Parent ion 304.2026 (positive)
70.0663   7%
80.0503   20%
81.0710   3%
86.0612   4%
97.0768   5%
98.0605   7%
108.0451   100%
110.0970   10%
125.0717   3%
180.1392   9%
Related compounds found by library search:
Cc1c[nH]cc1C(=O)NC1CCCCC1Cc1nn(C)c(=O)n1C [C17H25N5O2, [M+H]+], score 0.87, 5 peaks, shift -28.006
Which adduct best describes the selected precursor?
[M+H]+
Mass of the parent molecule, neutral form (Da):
303.1947
What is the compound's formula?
C17H25N3O2
Give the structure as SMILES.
O=C(NCc1ncccc1O)C1CCN(C2CCCCC2)C1
Can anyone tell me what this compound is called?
1-cyclohexyl-N-[(3-hydroxypyridin-2-yl)methyl]pyrrolidine-3-carboxamide
Instrument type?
Bruker timsTOF Pro 2
Collision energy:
60 eV
Collision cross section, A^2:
179.4
